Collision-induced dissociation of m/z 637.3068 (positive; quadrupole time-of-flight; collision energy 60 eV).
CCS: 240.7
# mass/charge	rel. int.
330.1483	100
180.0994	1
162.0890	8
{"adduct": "[2M+Na]+", "formula": "C17H22FNO3", "smiles": "CC(C(=O)N1CCCCC1CCC(=O)O)c1ccccc1F"}
